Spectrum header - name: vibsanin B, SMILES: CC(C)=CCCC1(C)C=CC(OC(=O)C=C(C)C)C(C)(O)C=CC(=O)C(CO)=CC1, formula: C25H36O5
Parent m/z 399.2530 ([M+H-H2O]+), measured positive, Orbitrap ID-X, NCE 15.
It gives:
- tall (30-100%): 83.0490 [C5H7O+], 299.2011 [C20H27O2+], 399.2536 [C25H35O4+]
- medium (5-30%): 253.1954 [C19H25+], 255.1746 [C18H23O+], 271.2059 [C19H27O+], 281.1905 [C20H25O+], 381.2429 [C25H33O3+]
- short (0-5%): 197.1327, 201.1275 [C14H17O+], 201.1637, 225.1277 [C16H17O+]
